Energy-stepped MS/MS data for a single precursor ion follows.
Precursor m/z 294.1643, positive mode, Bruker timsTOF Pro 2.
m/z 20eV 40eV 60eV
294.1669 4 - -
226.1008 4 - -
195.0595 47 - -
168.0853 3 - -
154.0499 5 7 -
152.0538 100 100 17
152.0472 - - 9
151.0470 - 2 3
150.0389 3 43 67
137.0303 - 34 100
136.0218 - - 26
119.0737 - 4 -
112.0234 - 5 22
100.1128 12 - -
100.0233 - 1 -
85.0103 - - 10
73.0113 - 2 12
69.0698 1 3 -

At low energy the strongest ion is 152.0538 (C8H10NS+), but at high energy 137.0303 (C7H7NS+) outgrows it.
ADDUCT: [M+H]+
FRAGMENTS: 195.0595 C9H11N2OS+; 152.0538 C8H10NS+; 150.0389 C8H8NS+; 137.0303 C7H7NS+; 136.0218 C7H6NS+; 112.0234 C5H6NS+; 100.1128 C6H14N+
FORMULA: C15H23N3OS
SMILES: Cc1cnc(C(NC(=O)N(C)C(C)C2CC2)C2CC2)s1
